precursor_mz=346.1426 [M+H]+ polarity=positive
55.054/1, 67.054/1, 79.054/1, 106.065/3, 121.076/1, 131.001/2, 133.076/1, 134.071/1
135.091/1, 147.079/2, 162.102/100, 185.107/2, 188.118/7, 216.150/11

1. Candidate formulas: C13H25ClFNO6 (-0.3 ppm), C17H20ClN5O (-0.9 ppm), C9H22Cl2FN9 (-1.7 ppm); 32 CHNOPSFCl formulas within 5 ppm
2. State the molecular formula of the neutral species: C17H20ClN5O
3. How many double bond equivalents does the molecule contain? 10
4. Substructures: piperidine; pyrimidine; aryl chloride
5. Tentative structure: Clc1cnc(OC2CCN(c3ncnc4c3CCCC4)CC2)nc1
6. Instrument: Orbitrap ID-X
7. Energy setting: 60% (normalized)
